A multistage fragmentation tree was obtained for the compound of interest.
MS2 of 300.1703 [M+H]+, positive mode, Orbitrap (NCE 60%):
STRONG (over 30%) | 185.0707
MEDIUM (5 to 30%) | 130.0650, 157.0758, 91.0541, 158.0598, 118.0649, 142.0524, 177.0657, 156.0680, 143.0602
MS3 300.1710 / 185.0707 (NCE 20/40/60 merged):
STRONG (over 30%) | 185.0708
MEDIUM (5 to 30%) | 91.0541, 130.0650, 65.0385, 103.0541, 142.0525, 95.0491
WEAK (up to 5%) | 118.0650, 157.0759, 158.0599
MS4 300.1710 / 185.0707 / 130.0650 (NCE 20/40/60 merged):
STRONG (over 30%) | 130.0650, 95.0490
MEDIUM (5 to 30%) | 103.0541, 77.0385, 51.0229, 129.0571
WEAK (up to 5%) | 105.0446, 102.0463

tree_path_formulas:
C17H22N3O2+, minus C6H13NO gives C11H9N2O+, minus C2HNO gives C9H8N+
{"formula": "C17H21N3O2", "smiles": "Cc1ccccc1-n1cc(C(=O)NCC2CCCOC2)cn1"}
